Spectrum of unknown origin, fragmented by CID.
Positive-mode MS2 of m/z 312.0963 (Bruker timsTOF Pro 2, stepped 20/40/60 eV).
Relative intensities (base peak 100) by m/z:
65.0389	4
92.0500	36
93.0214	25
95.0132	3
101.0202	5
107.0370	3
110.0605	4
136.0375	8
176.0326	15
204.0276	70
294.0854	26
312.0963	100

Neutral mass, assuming [M+H]+: 312.0963 - 1.0073 = 311.0890 Da.
50 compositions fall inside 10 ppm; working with C14H12F3N3O2 (+2.8 ppm; RDBE 9).
How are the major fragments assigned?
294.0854 C14H11F3N3O+, loss of water (H2O)
204.0276 C8H5F3NO2+, loss of C6H8N2
176.0326 C7H5F3NO+, loss of C7H8N2O
110.0605 C6H8NO+, loss of C8H5F3N2O
93.0214 C5H3NO+, loss of C9H10F3N2O
92.0500 C6H6N+, loss of C8H7F3N2O2
What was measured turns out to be Cc1cccc(NC(=O)c2ccc(OCC(F)(F)F)nc2)n1, i.e. C14H12F3N3O2.
